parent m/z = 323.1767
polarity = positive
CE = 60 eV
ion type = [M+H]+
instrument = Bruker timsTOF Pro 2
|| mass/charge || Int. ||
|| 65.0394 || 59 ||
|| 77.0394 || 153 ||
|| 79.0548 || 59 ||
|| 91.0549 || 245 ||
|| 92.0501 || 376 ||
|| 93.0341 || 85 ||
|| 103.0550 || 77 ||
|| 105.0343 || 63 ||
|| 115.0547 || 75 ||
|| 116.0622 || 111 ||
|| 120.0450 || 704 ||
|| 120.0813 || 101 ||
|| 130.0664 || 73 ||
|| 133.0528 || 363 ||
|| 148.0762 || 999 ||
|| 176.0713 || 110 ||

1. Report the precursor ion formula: C20H23N2O2+
2. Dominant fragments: 148.0762 C9H10NO+; 120.0450 C7H6NO+; 92.0501 C6H6N+
3. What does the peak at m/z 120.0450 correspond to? C7H6NO+
4. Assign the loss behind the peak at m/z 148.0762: C11H13NO
5. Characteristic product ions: 91.0549 = benzyl/tropylium; 77.0394 = phenyl
6. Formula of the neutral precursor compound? C20H22N2O2
7. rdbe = 11
8. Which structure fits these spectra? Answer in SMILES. Cc1ccccc1C1CC1NC(=O)c1ccc2c(c1)N(C)CCO2
9. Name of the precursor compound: rac-4-methyl-N-[(1R,2S)-2-(2-methylphenyl)cyclopropyl]-3,4-dihydro-2H-1,4-benzoxazine-6-carboxamide
